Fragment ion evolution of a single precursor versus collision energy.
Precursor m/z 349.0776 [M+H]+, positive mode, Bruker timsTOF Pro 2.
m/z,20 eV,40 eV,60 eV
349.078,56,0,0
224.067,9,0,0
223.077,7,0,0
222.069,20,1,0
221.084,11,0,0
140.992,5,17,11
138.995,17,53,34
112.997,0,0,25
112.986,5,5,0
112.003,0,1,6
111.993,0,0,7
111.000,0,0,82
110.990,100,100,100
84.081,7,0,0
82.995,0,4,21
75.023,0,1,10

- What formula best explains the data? C17H17ClN2O2S
- Library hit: N-[1-(3-chlorobenzoyl)piperidin-4-yl]thiophene-3-carboxamide
- Suggested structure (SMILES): O=C(NC1CCN(C(=O)c2cccc(Cl)c2)CC1)c1ccsc1
